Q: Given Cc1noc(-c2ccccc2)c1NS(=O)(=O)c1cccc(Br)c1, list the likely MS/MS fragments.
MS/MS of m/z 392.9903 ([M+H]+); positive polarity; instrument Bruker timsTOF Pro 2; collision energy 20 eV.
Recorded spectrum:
strong (>30%): 105.0338 174.0798
medium (5-30%): 202.9169 392.9918 146.0844 148.0763 145.0772 69.0451 77.0389
weak (<5%): 130.0658 218.9114
Ion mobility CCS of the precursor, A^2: 173.6
